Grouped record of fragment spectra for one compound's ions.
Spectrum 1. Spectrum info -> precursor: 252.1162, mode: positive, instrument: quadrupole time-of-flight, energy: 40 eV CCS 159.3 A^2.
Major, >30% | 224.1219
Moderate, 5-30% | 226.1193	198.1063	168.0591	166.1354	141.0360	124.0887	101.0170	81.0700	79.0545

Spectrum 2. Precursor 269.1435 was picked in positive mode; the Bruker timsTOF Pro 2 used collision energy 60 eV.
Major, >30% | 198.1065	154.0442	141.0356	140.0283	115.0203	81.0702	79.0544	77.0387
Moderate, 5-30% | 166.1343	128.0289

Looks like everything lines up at 268.1355 from 252.1162 as [M+H-NH3]+; 268.1362 from 269.1435 as [M+H]+ neutral.
Q: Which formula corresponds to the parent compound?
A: C12H20N4OS
Q: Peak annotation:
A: from the [M+H-NH3]+ precursor, 224.1219 C11H18N3S+, 198.1063 C9H16N3S+, 168.0591 C7H10N3S+, 166.1354 C9H16N3+, 81.0700 C6H9+
Q: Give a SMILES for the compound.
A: CC(Sc1nc(CCC2CCCC2)n[nH]1)C(N)=O
